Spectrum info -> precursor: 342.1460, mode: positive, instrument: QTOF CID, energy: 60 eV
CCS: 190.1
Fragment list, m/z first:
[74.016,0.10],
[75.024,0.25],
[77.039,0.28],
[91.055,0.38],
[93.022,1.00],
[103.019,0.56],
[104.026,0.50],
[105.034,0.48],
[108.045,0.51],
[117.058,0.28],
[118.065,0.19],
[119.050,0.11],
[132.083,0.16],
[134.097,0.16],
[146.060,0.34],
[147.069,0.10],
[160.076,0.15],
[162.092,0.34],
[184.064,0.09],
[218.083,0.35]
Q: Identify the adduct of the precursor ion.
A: [M+H]+
Q: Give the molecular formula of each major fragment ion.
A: 218.083 C12H12NO3+, 162.092 C10H12NO+, 146.060 C9H8NO+, 108.045 C6H6NO+, 105.034 C7H5O+, 103.019 C7H3O+, 93.022 C5H3NO+, 91.055 C7H7+
Q: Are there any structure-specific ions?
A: 105.034 = benzoyl; 77.039 = phenyl
Q: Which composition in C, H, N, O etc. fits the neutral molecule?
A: C18H19N3O4
Q: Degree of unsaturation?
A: 11
Q: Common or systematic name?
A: N-(6-methoxypyridin-2-yl)-4-(morpholine-4-carbonyl)benzamide
Q: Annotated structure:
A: COc1cccc(NC(=O)c2ccc(C(=O)N3CCOCC3)cc2)n1
